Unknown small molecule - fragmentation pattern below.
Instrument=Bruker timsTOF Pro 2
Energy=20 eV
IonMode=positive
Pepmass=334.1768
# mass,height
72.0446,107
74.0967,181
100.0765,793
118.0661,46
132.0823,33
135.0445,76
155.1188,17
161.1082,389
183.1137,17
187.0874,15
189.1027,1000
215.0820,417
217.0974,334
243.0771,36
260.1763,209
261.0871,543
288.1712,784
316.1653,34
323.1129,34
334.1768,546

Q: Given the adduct [M+H]+, what is the neutral mass? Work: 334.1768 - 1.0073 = 333.1695 Da.
Only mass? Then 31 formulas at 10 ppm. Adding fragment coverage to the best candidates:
C17H23N3O4 +2.0 ppm, 99%
C11H24N7O3P +5.1 ppm, 99%
C10H20FN9O3 +6.6 ppm, 99%
Coverage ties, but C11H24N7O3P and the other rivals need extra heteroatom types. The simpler C17H23N3O4 is right (+2.0 ppm; RDBE 8).
Annotated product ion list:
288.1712 C16H22N3O2+, loss of formic acid (or H2O + CO) (CH2O2)
261.0871 C13H13N2O4+, loss of diethylamine (C4H11N)
260.1763 C15H22N3O+, loss of C2H2O3
217.0974 C12H13N2O2+, loss of C5H11NO2
215.0820 C12H11N2O2+, loss of C5H13NO2
189.1027 C11H13N2O+, loss of C6H11NO3
161.1082 C10H13N2+, loss of C7H11NO4
100.0765 C5H10NO+, loss of C12H14N2O3
74.0967 C4H12N+, loss of C13H12N2O4
Pretty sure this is CCN(CC)C(=O)NC1CCN(C(C(=O)O)c2ccccc2)C1=O - formula checks out as C17H23N3O4.
